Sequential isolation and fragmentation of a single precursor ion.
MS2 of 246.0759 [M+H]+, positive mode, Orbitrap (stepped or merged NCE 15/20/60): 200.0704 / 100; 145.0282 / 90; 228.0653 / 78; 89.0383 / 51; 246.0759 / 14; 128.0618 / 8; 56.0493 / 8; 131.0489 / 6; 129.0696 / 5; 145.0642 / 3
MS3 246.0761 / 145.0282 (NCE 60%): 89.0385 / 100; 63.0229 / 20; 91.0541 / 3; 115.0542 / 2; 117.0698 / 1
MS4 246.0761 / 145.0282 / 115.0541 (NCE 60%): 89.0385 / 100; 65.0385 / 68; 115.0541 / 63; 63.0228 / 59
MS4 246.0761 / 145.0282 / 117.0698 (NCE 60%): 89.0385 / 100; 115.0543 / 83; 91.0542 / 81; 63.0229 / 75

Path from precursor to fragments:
C13H12NO4+, minus C4H7NO2 gives C9H5O2+
{"formula": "C13H11NO4", "smiles": "O=C(NC1(C(=O)O)CC1)c1cc2ccccc2o1"}
